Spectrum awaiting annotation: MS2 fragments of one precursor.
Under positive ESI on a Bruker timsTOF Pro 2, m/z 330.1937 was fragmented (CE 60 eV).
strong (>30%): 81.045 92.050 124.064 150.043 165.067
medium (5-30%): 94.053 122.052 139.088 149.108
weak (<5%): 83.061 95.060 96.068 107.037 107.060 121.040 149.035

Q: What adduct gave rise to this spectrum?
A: [M+H]+
Q: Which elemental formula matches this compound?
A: C17H23N5O2
Q: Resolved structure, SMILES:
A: COc1ccc(C)nc1NC(=O)NCc1ccn(C2CCCC2)n1
Q: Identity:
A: 3-[(1-cyclopentyl-1H-pyrazol-3-yl)methyl]-1-(3-methoxy-6-methylpyridin-2-yl)urea
